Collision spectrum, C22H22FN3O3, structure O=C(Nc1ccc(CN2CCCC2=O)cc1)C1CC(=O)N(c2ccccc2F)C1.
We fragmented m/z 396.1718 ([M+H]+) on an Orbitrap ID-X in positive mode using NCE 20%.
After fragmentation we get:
98.060 74 C5H8NO+
106.065 8 C7H8N+
160.076 6 C10H10NO+
188.071 8 C11H10NO2+
311.120 100 C18H16FN2O2+
396.172 3 C22H23FN3O3+
